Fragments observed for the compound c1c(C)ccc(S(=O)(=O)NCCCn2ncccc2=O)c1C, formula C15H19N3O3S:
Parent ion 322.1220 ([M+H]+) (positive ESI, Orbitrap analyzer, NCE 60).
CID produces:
mz,intensity,formula
79.0539,12,
81.0443,11,C4H5N2+
91.0538,8,C7H7+
97.0392,47,C4H5N2O+
103.0538,7,C8H7+
105.0695,55,C8H9+
109.0392,87,C5H5N2O+
123.0799,7,
125.0416,8,C7H9S+
127.0498,10,
136.0866,17,C7H10N3+
137.0706,100,C7H9N2O+
